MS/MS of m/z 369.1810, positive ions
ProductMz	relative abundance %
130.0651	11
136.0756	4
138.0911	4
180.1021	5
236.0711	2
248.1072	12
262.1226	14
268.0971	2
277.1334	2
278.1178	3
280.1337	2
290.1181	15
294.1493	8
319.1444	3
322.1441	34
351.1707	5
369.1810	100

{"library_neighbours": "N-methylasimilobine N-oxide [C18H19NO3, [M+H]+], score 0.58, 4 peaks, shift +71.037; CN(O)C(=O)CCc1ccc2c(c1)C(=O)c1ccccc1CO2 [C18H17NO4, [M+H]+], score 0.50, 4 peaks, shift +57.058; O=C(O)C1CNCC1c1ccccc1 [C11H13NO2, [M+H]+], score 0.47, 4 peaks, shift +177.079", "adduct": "[M+H]+", "candidate_formulas": "C21H24N2O4 (+0.3 ppm), C9H24F4N8OS (+2.0 ppm), C16H27F3N2O2S (-2.2 ppm), C15H25N6O3P (+3.1 ppm); 33 CHNOPSFCl formulas within 5 ppm", "formula": "C21H24N2O4", "precursor_ion": "C21H25N2O4+", "diagnostic_ions": "130.0651 = indolylmethyl (quinolinium)", "rdbe": "11", "groups": "ester, ketone, methoxy, benzene ring, indole", "smiles": "CC=C1C[N+](C)([O-])C2Cc3c([nH]c4ccccc34)C(=O)CC1C2C(=O)OC", "instrument": "Orbitrap ID-X", "collision_energy": "NCE 20%"}
